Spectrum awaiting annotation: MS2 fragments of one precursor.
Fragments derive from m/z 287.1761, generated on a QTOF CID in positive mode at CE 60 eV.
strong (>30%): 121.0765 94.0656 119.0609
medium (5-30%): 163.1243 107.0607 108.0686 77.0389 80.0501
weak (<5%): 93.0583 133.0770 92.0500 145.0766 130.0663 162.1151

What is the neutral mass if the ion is [M+H]+? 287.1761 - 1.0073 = 286.1688 Da.
Elemental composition C17H22N2O2 (+2.4 ppm, RDBE 8), picked from 16 formulas within 10 ppm.
Sub-formulas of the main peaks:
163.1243 C10H15N2+, loss of C7H8O2
121.0765 C7H9N2+, loss of C10H14O2
119.0609 C7H7N2+, loss of C10H16O2
107.0607 C6H7N2+, loss of C11H16O2
94.0656 C6H8N+, loss of C11H15NO2
Substructure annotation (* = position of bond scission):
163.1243 *N1CC(C)CN(*)c2ccccc21
Annotated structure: 1-(5-cyclobutanecarbonyl-3-methyl-2,3,4,5-tetrahydro-1H-1,5-benzodiazepin-1-yl)ethan-1-one (C17H22N2O2), CC(=O)N1CC(C)CN(C(=O)C2CCC2)c2ccccc21
